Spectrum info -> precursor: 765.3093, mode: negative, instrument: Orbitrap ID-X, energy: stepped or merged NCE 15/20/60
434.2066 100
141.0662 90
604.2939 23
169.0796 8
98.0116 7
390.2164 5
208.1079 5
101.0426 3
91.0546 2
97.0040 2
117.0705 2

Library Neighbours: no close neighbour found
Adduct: [M+HCOO]-
Neutral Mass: 720.3128
Formula: C37H48N6O5S2
Fragments: 169.0796 C8H13N2S-; 141.0662 C6H9N2O2-
Class: Carboxylic acids and derivatives / Amino acids, peptides, and analogues
Groups: amide; alcohol; urea; carbamate; benzene ring; thiazole
Smiles: c1ccccc1CC(NC(=O)OCc1cncs1)C(O)CC(Cc1ccccc1)NC(=O)C(NC(=O)N(C)Cc1csc(C(C)C)n1)C(C)C
Name: ritonavir
